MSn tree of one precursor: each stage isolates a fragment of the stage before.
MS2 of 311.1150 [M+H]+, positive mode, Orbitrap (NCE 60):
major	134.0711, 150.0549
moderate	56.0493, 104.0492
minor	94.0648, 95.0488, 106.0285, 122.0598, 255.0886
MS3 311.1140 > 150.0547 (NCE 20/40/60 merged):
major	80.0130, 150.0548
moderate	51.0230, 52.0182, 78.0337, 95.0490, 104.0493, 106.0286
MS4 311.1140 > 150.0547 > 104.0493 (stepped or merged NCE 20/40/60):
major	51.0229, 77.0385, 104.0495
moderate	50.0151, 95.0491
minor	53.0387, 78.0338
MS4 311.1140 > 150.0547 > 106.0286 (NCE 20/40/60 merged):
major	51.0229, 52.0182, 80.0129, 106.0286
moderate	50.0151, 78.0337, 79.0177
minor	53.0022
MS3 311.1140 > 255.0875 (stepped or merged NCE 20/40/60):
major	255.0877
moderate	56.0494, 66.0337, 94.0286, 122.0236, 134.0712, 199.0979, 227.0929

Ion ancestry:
C16H15N4O3+ -(C8H7N3O)-> C8H8NO2+ -(CH2O2)-> C7H6N+
C16H15N4O3+ -(C8H7N3O)-> C8H8NO2+ -(C2H4O)-> C6H4NO+
C16H15N4O3+ -(C3H4O)-> C13H11N4O2+
Formula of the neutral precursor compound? C16H14N4O3. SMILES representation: Cc1cn2nc(C(=O)Nc3ccc4c(c3)OCCO4)ccc2n1.
